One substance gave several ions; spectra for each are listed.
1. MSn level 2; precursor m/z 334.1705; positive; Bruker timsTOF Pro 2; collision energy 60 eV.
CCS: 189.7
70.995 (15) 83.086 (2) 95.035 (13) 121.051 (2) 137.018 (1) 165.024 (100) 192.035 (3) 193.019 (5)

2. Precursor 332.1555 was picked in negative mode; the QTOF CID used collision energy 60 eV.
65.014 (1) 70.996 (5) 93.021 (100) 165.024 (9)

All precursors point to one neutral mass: 333.1632 from 334.1705 as [M+H]+, 333.1628 from 332.1555 as [M-H]-.
{"formula": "C16H23N5OS", "fragments": "from the [M-H]- precursor, 165.024 C6H5N4S-", "smiles": "CCC1CCC(CNC(=O)Cc2csc(-c3nnc[nH]3)n2)CC1"}
